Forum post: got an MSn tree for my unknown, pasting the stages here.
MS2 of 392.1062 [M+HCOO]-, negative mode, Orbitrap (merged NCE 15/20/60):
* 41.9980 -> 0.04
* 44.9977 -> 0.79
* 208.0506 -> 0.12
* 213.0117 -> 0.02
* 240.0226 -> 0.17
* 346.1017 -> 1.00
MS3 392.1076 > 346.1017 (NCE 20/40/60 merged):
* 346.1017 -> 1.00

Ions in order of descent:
C21H18N3O3S- -(CH2O2)-> C20H16N3OS-
{"formula": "C20H17N3OS", "smiles": "Cc1ccc(C(=O)Nc2cccc(-c3cn4ccsc4n3)c2)cc1C"}
